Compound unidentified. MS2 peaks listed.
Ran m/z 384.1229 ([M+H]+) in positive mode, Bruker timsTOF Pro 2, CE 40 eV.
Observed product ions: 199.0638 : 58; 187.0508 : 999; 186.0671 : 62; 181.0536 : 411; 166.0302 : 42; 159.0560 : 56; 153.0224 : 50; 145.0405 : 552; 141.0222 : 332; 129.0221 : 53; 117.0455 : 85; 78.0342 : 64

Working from [M+H]+: M = 384.1229 - 1.0073 = 383.1156 Da.
Against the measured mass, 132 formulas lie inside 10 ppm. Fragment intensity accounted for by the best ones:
C14H15F2N7O4 +0.7 ppm, 100%
C19H18ClN5O2 +1.9 ppm, 100%
C17H17N7O2S -2.1 ppm, 100%
C11H16F3N7O5 -2.3 ppm, 100%
Same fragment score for C19H18ClN5O2 and C14H15F2N7O4; reported formula C19H18ClN5O2 (error +1.9 ppm, RDBE 13).
Formulas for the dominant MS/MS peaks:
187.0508 C10H7N2O2+, loss of C9H12ClN3
186.0671 C10H8N3O+, loss of C9H11ClN2O
181.0536 C9H10ClN2+, loss of C10H9N3O2
145.0405 C8H5N2O+, loss of C11H14ClN3O
141.0222 C6H6ClN2+, loss of C13H13N3O2
117.0455 C7H5N2+, loss of C12H14ClN3O2
78.0342 C5H4N+, loss of C14H15ClN4O2
Record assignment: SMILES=c1cccnc1-c1noc(C)c1C(=O)NC1CCN(c2ncccc2Cl)C1; formula=C19H18ClN5O2
Why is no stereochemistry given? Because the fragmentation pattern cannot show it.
